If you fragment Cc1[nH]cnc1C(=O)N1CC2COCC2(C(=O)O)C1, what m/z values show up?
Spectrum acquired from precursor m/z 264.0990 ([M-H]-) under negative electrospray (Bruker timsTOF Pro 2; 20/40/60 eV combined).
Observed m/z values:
81.0463:11[C4H5N2-] 124.0528:13[C5H6N3O-] 156.0676:81[C7H10NO3-] 190.0987:29[C10H12N3O-] 220.1094:49[C11H14N3O2-] 264.0987:100[C12H14N3O4-]
